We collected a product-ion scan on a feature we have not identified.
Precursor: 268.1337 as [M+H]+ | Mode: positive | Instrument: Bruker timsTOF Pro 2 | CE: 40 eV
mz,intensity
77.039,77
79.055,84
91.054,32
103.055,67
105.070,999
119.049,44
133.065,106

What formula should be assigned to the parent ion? C17H18NO2+
m/z 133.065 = C9H9O+
Going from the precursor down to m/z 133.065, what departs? C8H9NO
From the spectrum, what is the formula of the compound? C17H17NO2
Which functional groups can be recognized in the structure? amide, benzene ring
Assigned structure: Cc1ccccc1C(=O)NCc1ccc2c(c1)COC2
